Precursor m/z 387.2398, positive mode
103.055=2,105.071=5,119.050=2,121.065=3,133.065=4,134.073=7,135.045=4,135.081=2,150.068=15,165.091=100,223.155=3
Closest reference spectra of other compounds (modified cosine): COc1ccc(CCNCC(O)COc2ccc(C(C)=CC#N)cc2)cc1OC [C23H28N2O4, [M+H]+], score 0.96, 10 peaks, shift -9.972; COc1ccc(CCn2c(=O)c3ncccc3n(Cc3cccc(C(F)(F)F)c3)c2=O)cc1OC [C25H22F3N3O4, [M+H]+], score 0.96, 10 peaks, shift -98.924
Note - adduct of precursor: [M+H]+
Which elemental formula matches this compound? C21H30N4O3
Please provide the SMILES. CCn1ccnc(N2CCC(NC(C)c3ccc(OC)c(OC)c3)CC2)c1=O
Instrument: Bruker timsTOF Pro 2
Collision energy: 20/40/60 eV combined
Collision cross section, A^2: 196.7
